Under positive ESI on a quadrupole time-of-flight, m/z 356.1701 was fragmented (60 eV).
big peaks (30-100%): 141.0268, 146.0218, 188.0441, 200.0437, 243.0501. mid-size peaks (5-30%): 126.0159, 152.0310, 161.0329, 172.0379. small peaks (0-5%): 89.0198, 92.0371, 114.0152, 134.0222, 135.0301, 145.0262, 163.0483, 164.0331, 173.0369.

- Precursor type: [M+H]+
- Monoisotopic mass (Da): 355.1620
- Determine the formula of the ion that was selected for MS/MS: C16H21F3N5O+
- Assign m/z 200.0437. C8H5F3N3+
- The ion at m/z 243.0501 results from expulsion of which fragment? C7H15N
- Based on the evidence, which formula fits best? C16H20F3N5O
- Translate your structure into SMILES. CC(N(C)C(=O)NCc1nnc2ccc(C(F)(F)F)cn12)C1(C)CC1
